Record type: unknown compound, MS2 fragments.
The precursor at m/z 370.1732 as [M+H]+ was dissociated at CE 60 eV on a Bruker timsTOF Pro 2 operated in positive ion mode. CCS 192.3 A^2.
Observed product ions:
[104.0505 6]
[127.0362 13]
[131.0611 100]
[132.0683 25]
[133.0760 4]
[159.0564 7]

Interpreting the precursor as [M+H]+ gives M = 370.1732 - 1.0073, i.e. 369.1659 Da.
formula_candidates=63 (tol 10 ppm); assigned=C21H21F2N3O; error=+1.8 ppm; rdbe=12
Explaining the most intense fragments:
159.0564 C9H7N2O+, loss of C12H15F2N
133.0760 C8H9N2+, loss of C13H13F2NO
127.0362 C7H5F2+, loss of C14H17N3O
Portions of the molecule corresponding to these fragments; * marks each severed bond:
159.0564 *C(=O)Cc1c[nH]c2ncccc12
133.0760 *Cc1c[nH]c2ncccc12
127.0362 *Cc1c(F)cccc1F
Taken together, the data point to c1(CN(C(=O)Cc2c[nH]c3ncccc23)C2CCCC2)c(F)cccc1F (C21H21F2N3O).
